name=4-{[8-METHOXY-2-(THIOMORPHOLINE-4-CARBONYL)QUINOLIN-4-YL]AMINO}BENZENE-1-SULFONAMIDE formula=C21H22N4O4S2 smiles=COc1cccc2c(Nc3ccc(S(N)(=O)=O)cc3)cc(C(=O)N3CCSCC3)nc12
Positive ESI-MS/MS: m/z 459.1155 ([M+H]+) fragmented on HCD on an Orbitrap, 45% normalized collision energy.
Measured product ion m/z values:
157.0514 0.04
247.0860 0.16
248.0940 0.14
328.0748 1.00
346.0849 0.27
350.1310 0.03
459.1154 0.04
